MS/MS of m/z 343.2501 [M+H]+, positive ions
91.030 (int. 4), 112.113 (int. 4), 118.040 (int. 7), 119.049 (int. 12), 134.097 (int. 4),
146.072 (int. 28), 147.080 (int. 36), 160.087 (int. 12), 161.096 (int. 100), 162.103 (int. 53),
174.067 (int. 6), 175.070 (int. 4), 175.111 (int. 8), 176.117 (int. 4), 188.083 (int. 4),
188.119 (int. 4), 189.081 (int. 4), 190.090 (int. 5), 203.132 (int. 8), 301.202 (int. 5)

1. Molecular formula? C20H30N4O
2. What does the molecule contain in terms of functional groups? amide; pyridine; pyrrolidine; pyrazole
3. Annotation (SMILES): c12cnn(C(C)C)c1nc(C(C)C)cc2C(=O)N1CCCC1C(C)C
4. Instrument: Bruker timsTOF Pro 2
5. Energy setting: 60 eV
6. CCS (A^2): 192.6
